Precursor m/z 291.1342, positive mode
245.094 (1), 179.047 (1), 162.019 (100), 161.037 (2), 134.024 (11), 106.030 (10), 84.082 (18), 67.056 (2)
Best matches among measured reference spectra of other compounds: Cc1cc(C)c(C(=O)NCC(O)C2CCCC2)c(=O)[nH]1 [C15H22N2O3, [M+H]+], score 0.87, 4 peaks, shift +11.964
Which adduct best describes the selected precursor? [M+H]+
Formulas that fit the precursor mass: C15H18N2O4 (+0.9 ppm), C8H15F5N6 (-3.1 ppm), C18H17F3 (-4.5 ppm), C14H23ClO4 (-5.4 ppm); 28 CHNOPSFCl formulas within 10 ppm
Elemental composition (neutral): C15H18N2O4
Formula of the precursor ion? C15H19N2O4+
2D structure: CCOC1CCCC1NC(=O)c1cccc2oc(=O)[nH]c12
Which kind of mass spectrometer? Bruker timsTOF Pro 2
Collision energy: 40 eV
Collision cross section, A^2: 230.6
